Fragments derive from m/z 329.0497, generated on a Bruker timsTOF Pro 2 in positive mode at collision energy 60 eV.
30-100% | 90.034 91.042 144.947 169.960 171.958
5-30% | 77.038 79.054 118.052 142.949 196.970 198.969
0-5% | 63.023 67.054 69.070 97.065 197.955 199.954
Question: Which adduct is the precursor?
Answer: [M+H]+
Question: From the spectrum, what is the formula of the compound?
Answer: C13H17BrN2O3
Question: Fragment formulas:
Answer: 196.970 C7H6BrN2+, 169.960 C6H5BrN+, 91.042 C6H5N+, 90.034 C6H4N+, 77.038 C6H5+
Question: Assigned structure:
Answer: Cc1ccc(Br)c(C(=O)NC2(CCO)CCOC2)n1
Question: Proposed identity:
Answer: 3-bromo-N-[3-(2-hydroxyethyl)oxolan-3-yl]-6-methylpyridine-2-carboxamide
